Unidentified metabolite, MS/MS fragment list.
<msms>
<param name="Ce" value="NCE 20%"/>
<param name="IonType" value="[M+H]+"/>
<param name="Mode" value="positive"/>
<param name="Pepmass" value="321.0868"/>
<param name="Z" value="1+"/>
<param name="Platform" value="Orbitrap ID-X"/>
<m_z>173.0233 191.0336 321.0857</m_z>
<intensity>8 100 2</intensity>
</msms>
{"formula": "C18H12N2O4", "smiles": "COc1ccc(-c2noc(-c3cc4ccccc4oc3=O)n2)cc1"}
